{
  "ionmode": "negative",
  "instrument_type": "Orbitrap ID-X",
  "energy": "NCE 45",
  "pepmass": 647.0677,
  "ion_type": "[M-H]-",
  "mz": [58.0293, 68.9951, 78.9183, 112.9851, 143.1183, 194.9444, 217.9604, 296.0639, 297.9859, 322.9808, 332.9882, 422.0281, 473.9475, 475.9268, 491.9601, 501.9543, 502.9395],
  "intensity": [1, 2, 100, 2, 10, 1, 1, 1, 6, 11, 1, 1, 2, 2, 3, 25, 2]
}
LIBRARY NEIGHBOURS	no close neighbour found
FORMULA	C31H30Br2N4O2
FRAGMENTS	501.9543 C24H14Br2N3-, 491.9601 C24H16Br2NO-, 297.9859 C15H9BrNO-, 78.9183 Br-
SMILES	CCN(CC)CCC(=O)N1N=C(c2c(-c3ccccc3)c3cc(Br)ccc3[nH]c2=O)CC1c1ccc(Br)cc1
